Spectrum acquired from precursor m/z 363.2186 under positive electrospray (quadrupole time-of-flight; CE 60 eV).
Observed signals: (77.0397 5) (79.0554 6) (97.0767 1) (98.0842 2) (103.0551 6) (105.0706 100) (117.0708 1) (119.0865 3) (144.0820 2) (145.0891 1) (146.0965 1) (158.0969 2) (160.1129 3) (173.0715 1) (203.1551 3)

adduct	[M+H]+
formula	C22H26N4O
fragments	203.1551 C13H19N2+, 160.1129 C11H14N+, 105.0706 C8H9+, 103.0551 C8H7+, 79.0554 C6H7+, 77.0397 C6H5+
diagnostic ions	77.0397 = phenyl
smiles	Cc1ccccc1CN1CCN(CCc2nc3ccccc3c(=O)[nH]2)CC1
